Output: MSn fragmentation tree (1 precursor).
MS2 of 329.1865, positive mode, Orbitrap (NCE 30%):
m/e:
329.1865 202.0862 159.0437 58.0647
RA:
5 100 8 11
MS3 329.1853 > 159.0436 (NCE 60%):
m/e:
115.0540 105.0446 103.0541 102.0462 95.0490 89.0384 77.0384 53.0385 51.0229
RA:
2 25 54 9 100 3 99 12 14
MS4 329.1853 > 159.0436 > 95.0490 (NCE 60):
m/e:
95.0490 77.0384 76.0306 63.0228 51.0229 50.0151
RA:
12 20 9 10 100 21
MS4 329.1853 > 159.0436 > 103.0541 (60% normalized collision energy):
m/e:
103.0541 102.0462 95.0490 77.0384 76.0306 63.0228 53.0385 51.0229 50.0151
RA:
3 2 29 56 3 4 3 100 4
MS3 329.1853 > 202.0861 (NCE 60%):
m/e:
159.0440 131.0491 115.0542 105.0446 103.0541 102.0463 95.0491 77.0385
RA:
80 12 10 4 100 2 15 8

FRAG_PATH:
C19H25N2O3+ -(C9H18N2O)-> C10H7O2+ -(C4O)-> C6H7O+
C19H25N2O3+ -(C9H18N2O)-> C10H7O2+ -(C2O2)-> C8H7+
C19H25N2O3+ -(C7H13NO)-> C12H12NO2+
Adduct: [M+H]+
Formula: C19H24N2O3
Smiles: CCN1CCC2(CC1)OCCN2C(=O)c1oc2ccccc2c1C
